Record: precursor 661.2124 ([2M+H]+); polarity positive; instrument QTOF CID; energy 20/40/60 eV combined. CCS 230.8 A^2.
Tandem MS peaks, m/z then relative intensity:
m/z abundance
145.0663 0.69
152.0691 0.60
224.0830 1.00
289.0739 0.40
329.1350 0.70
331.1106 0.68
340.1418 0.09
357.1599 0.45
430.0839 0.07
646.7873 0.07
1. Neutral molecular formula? C17H18N2O3S
2. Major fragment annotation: 145.0663 C10H9O+
3. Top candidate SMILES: C1CCc2c1cccc2C(=O)Nc1ccccc1NS(C)(=O)=O
